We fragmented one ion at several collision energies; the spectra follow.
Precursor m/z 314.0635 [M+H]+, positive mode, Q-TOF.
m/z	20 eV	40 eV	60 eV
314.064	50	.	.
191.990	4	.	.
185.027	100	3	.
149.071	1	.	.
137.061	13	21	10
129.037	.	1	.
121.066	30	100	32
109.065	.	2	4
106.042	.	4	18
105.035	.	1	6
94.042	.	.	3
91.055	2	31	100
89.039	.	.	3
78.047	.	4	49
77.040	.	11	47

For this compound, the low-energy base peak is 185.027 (C8H9O3S+) and the high-energy base peak is 91.055 (C7H7+).
Write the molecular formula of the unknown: C12H15N3O3S2. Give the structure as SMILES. CCc1nnc(NS(=O)(=O)c2ccc(OC)cc2C)s1. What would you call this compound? N-(5-ethyl-1,3,4-thiadiazol-2-yl)-4-methoxy-2-methylbenzene-1-sulfonamide.
